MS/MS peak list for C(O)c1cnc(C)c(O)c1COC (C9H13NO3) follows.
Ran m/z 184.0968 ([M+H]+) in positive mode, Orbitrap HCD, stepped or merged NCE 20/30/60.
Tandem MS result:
High (over 30%): [152.070 [C8H10NO2+]	134.060 [C8H8NO+]]
Mid (5 to 30%): [184.097 [C9H14NO3+]	79.054	106.065 [C7H8N+]	95.049	81.057 [C5H7N+]]
Low (up to 5%): [124.076 [C7H10NO+]	96.081 [C6H10N+]	80.049 [C5H6N+]	94.065 [C6H8N+]	77.039	65.039]
